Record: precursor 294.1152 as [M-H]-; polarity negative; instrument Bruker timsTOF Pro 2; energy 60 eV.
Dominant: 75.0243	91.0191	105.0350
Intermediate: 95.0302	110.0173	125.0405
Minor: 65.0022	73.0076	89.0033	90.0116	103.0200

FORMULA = C15H18FNO4
SMILES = COc1cccc(C(=O)N(CC(C)C(=O)O)C2CC2)c1F
